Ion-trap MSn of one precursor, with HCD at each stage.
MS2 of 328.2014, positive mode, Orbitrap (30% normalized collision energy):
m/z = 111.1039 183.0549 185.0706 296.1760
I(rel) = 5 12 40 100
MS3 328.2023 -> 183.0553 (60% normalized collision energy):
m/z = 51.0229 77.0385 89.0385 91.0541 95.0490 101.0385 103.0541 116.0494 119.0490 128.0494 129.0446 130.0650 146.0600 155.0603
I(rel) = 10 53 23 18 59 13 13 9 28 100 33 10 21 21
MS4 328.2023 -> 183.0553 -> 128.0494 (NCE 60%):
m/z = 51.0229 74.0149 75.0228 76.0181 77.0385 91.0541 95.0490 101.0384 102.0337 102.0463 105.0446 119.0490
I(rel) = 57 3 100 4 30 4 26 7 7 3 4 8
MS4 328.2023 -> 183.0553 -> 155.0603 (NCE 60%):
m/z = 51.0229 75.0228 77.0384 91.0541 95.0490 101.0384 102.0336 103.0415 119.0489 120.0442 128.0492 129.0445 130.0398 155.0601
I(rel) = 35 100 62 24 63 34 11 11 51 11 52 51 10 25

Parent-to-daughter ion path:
C19H26N3O2+ -(C8H19NO)-> C11H7N2O+ -(C2HNO)-> C9H6N+
C19H26N3O2+ -(C8H19NO)-> C11H7N2O+ -(CO)-> C10H7N2+
Question: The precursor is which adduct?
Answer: [M+H]+
Question: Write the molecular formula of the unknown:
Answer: C19H25N3O2
Question: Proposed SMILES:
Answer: COCc1c(C(=O)N2CC(C)CC(C)C2)cnn1-c1ccccc1
